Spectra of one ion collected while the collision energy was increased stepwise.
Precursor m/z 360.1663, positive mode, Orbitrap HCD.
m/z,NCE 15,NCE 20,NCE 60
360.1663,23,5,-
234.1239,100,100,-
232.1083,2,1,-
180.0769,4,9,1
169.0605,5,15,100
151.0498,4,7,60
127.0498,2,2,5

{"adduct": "[M+H]+", "formula": "C17H21N5O4", "smiles": "COc1cnc(OC2CCN(C(=O)c3cc4n(n3)CCCO4)CC2)nc1"}
